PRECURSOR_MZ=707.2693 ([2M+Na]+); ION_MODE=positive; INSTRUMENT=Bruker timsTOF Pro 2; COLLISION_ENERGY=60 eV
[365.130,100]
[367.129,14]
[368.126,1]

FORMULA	C19H22N2O2S
PRECURSOR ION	C38H44N4NaO4S2+
RDBE	10
